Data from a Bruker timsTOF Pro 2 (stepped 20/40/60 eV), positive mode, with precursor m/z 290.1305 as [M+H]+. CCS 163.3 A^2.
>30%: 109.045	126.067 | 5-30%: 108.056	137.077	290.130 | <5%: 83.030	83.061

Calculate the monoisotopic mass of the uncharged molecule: 289.1227. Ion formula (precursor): C15H17FN3O2+. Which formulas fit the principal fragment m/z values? 137.077 C9H10F+, 126.067 C5H8N3O+, 109.045 C7H6F+, 108.056 C5H6N3+. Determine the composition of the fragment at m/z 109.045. C7H6F+. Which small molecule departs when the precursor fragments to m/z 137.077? C6H7N3O2. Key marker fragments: 109.045 = fluorobenzyl. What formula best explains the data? C15H16FN3O2. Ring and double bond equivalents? 9. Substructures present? amide; benzene ring; pyrimidine; aryl fluoride. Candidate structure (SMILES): Cc1cc(NC(=O)C(C)Cc2cccc(F)c2)nc(=O)[nH]1.
